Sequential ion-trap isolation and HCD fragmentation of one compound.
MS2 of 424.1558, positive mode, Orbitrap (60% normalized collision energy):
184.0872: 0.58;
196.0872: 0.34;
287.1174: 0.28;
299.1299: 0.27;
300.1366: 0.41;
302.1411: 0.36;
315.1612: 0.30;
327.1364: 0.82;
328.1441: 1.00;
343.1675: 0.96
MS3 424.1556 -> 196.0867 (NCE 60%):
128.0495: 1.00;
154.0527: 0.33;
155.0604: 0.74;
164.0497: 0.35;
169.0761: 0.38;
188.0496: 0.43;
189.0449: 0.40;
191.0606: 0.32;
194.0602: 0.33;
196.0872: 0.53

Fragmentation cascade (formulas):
C20H22N7O2S+ -(C8H12N4O2S)-> C12H10N3+
Q: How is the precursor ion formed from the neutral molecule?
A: [M+H]+
Q: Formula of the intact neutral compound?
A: C20H21N7O2S
Q: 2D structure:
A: c1(S(N)(=O)=O)cc(Nc2nccc(N(C)c3ccc4c(C)[nH]nc4c3)n2)ccc1C
Q: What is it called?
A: VEGFR-2-IN-6
